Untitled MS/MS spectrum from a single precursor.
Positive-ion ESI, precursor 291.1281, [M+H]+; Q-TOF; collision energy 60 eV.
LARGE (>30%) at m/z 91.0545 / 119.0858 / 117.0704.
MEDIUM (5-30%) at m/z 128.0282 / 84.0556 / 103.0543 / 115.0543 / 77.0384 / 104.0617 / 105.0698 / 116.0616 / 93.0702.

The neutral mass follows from [M+H]+ as 291.1281 - 1.0073 = 290.1208 Da.
Exam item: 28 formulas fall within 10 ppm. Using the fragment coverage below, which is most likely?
C11H19FN4O2S -1.6 ppm, 93%
C14H18N4OS +2.4 ppm, 100%
C11H16F2N4O3 +6.1 ppm, 93%
C14H18N4OS (+2.4 ppm, RDBE 8) gives the best fit to the product ions.
Fragments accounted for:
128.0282 C4H6N3S+, loss of C10H13NO
119.0858 C9H11+, loss of C5H8N4OS
117.0704 C9H9+, loss of C5H10N4OS
115.0543 C9H7+, loss of C5H12N4OS
103.0543 C8H7+, loss of C6H12N4OS
91.0545 C7H7+, loss of C7H12N4OS; benzyl/tropylium
84.0556 C3H6N3+, loss of C11H13NOS
Possible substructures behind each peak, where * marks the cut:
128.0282 *CSc1nncn1C
119.0858 *CCc1ccccc1C
117.0704 *CCc1ccccc1C
103.0543 *Cc1ccccc1C
Conclusion: 2-[(4-methyl-4H-1,2,4-triazol-3-yl)sulfanyl]-N-[2-(2-methylphenyl)ethyl]acetamide, C14H18N4OS, Cc1ccccc1CCNC(=O)CSc1nncn1C.
